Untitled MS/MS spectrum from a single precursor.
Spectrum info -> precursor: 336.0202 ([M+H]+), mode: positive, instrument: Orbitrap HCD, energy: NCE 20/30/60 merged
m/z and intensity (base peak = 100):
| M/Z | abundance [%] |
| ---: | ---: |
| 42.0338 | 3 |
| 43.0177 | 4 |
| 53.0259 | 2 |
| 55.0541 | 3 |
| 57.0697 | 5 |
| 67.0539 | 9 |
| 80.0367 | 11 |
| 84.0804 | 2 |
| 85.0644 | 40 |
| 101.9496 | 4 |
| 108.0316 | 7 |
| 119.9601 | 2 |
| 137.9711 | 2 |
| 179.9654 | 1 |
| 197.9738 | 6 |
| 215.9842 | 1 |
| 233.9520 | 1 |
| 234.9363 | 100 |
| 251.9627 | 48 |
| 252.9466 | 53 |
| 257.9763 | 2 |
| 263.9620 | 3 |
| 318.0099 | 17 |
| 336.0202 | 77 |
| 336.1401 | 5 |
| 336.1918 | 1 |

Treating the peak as [M+H]+ leaves a neutral of 336.0202 - 1.0073 = 335.0129 Da.
Allowing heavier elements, C10H14IN3O2 fits at -0.5 ppm (RDBE 5).
My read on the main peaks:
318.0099 C10H13IN3O+, loss of water (H2O)
251.9627 C5H7IN3O+, loss of C5H8O
234.9363 C5H4IN2O+, loss of C5H11NO
85.0644 C5H9O+, loss of C5H6IN3O
80.0367 C4H4N2+, loss of C6H11INO2
This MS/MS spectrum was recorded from Cn1cc(I)c(C(=O)NCC2CCCO2)n1, which has the formula C10H14IN3O2.
